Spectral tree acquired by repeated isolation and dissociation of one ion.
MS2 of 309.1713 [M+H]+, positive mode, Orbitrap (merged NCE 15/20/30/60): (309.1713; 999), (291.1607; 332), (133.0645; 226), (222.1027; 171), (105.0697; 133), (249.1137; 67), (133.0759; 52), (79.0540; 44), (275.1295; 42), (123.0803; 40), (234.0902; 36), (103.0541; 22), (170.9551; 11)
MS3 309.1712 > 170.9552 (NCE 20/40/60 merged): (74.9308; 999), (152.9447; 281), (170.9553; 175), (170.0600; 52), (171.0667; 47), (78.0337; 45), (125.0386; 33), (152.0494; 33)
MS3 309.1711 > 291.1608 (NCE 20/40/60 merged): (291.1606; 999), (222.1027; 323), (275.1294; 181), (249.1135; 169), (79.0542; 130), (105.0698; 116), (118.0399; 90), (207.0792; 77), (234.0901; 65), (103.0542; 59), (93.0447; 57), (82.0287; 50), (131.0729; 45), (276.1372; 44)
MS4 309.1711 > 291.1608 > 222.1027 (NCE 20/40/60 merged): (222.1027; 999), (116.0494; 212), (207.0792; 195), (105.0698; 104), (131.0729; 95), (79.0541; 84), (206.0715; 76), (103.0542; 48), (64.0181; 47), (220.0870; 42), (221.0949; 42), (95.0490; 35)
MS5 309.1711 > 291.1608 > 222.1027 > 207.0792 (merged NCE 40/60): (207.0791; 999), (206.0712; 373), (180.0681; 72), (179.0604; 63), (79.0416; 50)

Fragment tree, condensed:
C18H21N4O+ -(H2O)-> C18H19N4+
FORMULA	C18H20N4O
NAME	3,4-DIMETHYL-N-[2-(PROPAN-2-YL)-[1,2,4]TRIAZOLO[1,5-A]PYRIDIN-8-YL]BENZAMIDE
SMILES	Cc1ccc(C(=O)Nc2cccn3nc(C(C)C)nc23)cc1C
